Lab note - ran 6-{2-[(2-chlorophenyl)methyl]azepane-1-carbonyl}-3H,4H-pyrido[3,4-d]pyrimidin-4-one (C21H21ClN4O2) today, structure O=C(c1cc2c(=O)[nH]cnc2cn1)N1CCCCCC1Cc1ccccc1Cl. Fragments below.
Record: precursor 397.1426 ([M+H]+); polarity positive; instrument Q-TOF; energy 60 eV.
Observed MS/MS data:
mz,intensity
76.019,7
81.069,3
125.015,12
129.072,2
130.078,3
131.081,3
146.036,100
151.031,4
164.046,9
174.029,5
213.081,2
Ion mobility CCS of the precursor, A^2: 257.4
